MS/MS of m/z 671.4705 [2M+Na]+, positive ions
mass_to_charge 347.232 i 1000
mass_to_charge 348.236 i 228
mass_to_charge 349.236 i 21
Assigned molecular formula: C18H32N2O3
Write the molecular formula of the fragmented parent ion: C36H64N4NaO6+
Instrument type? Bruker timsTOF Pro 2
Which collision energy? 40 eV
CCS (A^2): 267.4
